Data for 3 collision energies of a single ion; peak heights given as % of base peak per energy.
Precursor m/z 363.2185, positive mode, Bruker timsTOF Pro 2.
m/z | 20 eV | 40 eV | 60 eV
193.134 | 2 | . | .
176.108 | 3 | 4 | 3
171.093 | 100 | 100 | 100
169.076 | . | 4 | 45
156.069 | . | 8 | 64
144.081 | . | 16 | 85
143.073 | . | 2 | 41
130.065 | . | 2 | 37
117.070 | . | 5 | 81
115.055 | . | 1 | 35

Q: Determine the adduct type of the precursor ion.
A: [M+H]+
Q: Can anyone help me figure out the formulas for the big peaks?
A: 171.093 C11H11N2+; 169.076 C11H9N2+; 156.069 C10H8N2+; 144.081 C10H10N+; 143.073 C10H9N+; 130.065 C9H8N+; 117.070 C9H9+; 115.055 C9H7+
Q: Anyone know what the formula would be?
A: C22H26N4O
Q: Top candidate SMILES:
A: c1ccc(N2CCOCC2)cc1CNC(C)c1ccc(-n2ccnc2)cc1
